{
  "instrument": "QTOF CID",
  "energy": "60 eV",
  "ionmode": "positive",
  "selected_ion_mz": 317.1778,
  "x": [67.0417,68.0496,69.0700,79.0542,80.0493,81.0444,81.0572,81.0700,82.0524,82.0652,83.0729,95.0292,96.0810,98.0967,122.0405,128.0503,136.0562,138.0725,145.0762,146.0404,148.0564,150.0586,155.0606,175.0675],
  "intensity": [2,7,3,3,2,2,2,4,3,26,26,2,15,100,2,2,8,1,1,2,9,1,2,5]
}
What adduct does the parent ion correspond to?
[M+H]+
Suggest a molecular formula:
C17H21FN4O
Elemental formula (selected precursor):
C17H22FN4O+
Canonical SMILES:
Cc1c(NC(=O)C2NCCC2(C)C)cnn1-c1ccccc1F
